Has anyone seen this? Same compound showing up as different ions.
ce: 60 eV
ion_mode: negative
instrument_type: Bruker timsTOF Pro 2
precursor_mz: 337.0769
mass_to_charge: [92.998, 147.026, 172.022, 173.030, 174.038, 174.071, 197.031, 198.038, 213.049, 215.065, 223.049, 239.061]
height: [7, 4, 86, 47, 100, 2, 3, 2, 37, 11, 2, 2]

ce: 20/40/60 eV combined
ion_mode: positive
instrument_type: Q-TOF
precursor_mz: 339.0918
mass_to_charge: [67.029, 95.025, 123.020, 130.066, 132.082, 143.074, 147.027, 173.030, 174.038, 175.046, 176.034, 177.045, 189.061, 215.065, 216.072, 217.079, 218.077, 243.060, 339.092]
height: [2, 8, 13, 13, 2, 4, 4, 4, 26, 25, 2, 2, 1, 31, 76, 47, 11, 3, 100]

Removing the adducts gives 338.0842 from 337.0769 as [M-H]-, 338.0845 from 339.0918 as [M+H]+.
Question: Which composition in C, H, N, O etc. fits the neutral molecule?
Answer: C17H14N4O2S
Question: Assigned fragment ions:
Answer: from the [M+H]+ precursor, 217.079 C12H13N2S+, 216.072 C12H12N2S+, 215.065 C12H11N2S+, 175.046 C10H9NS+, 174.038 C10H8NS+
Question: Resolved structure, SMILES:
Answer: Cc1nc(-c2ccc3c(c2)CCN3C(=O)c2ccc(=O)[nH]n2)cs1
